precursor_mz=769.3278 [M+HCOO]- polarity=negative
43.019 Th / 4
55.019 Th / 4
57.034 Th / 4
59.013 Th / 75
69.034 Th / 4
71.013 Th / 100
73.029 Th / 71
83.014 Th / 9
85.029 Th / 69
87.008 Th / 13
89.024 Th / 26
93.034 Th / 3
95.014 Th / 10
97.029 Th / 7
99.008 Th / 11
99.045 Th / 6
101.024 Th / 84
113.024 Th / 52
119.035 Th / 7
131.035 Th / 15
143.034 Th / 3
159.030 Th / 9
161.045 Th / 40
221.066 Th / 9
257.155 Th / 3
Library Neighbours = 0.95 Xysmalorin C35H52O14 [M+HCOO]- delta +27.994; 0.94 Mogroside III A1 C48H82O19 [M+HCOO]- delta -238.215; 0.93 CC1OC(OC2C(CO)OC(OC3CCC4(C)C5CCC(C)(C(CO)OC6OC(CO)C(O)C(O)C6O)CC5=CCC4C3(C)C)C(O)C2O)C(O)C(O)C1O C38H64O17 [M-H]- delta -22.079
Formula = C36H52O15
Precursor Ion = C37H53O17-
Diagnostic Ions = 113.024 = hexuronic-acid or hexose ring fragment; 59.013 = acetate or sugar cross-ring ion
Class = Steroid lactones
Np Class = Terpenoids; Steroids
Smiles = CC1OC(OC2CCC3(C=O)C4CCC5(C)C(c6ccc(=O)oc6)CCC5(O)C4CCC3(O)C2)C(O)C(O)C1OC1OC(CO)C(O)C(O)C1O
Name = Hellebrin
Main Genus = Helleborus
Instrument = Orbitrap ID-X
Collision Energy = NCE 60%
